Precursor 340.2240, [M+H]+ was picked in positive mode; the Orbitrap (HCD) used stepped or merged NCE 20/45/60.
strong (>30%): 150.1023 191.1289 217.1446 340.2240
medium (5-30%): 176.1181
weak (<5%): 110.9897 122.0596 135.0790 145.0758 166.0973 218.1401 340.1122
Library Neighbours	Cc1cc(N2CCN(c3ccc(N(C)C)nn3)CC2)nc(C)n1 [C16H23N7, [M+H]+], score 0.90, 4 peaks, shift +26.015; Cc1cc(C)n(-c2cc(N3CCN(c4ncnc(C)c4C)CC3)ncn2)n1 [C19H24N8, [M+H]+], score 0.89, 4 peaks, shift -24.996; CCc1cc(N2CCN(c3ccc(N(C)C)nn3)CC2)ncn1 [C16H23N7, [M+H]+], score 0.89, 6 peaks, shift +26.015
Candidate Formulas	C10H29N9O2S (+0.7 ppm), C18H25N7 (-1.2 ppm), C20H28F3N (-1.9 ppm), C15H26FN7O (-4.6 ppm); 11 CHNOPSFCl formulas within 5 ppm
Formula	C18H25N7
Rdbe	10
Groups	piperazine, pyrrolidine, pyrimidine
Smiles	CCc1cc(N2CCN(c3nccc(N4CCCC4)n3)CC2)ncn1
